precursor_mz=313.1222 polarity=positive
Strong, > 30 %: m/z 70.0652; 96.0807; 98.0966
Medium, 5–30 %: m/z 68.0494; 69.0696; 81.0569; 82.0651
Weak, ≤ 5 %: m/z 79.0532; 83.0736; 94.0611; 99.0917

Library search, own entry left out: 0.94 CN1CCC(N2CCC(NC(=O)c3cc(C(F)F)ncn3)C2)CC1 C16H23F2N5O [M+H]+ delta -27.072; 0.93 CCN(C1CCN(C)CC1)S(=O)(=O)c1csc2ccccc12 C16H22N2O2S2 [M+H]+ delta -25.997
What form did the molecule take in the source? [M+H]+
If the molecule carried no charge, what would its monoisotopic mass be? 312.1144
Provide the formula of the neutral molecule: C14H20N2O4S
Annotate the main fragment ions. 98.0966 C6H12N+; 96.0807 C6H10N+; 82.0651 C5H8N+; 81.0569 C5H7N+; 70.0652 C4H8N+
Candidate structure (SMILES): CN1CCC(N(C)S(=O)(=O)c2cccc(C(=O)O)c2)CC1
Which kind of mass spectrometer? Bruker timsTOF Pro 2
Energy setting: 60 eV
Collision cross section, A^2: 169.4
